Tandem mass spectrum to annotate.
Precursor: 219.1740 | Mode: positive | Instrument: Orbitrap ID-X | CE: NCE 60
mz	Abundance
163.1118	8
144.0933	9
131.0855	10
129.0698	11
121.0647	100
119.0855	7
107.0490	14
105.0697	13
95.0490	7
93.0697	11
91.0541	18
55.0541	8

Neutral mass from [M+H]+: 219.1740 - 1.0073 = 218.1667 Da.
Of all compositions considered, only C15H22O agrees within 5 ppm (error -1.6 ppm, RDBE 5).
Here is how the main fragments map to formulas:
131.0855 C10H11+, loss of C5H12O
129.0698 C10H9+, loss of C5H14O
121.0647 C8H9O+, loss of C7H14
107.0490 C7H7O+, loss of C8H16
105.0697 C8H9+, loss of C7H14O
93.0697 C7H9+, loss of C8H14O
91.0541 C7H7+, loss of C8H16O
Identification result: Aristolone (C15H22O) with SMILES C1CCC2=CC(=O)C3C(C3(C)C)C2(C)C1C.
Metabolite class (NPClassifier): Terpenoids; Sesquiterpenoids; Aristolane sesquiterpenoids
